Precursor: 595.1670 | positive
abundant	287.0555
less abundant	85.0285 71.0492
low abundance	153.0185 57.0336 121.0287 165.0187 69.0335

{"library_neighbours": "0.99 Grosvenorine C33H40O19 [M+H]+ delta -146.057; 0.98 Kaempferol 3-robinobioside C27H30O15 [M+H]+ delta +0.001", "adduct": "[M+H]+", "formula": "C27H30O15", "diagnostic_ions": "153.0185 = flavonoid A-ring RDA ion (1,3A+)", "class": "Phenylpropanoids and polyketides > Flavonoids > Flavonoid glycosides", "name": "3''-O-L-Rhamnopyranosylastragalin", "smiles": "C1(OC2OC(C)C(O)C(O)C2O)C(O)C(CO)OC(Oc2c(-c3ccc(O)cc3)oc3cc(O)cc(O)c3c2=O)C1O", "reported_from": "Peltophorum pterocarpum, Justicia laevilinguis, Justicia comata, Blepharis integrifolia", "instrument": "Orbitrap ID-X", "collision_energy": "NCE 60%"}
